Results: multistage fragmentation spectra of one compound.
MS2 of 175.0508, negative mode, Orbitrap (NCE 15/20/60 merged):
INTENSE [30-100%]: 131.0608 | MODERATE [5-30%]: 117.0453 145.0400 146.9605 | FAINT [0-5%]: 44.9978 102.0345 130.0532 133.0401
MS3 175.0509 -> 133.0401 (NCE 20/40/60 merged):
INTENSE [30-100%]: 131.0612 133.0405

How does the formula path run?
C9H7N2O2- -(C2H2O)-> C7H5N2O-
What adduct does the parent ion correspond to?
[M-H]-
What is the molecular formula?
C9H8N2O2
Annotated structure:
O=C(O)Cc1[nH]nc2ccccc12
What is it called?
2-(1H-indazol-3-yl)acetic acid
